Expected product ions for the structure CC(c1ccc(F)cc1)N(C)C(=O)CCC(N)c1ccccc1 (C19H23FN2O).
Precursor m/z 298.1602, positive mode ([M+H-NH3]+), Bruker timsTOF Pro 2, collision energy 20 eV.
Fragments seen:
298.1606 0.131
176.1076 1.000
123.0609 0.283
119.0860 0.029
91.0543 0.027
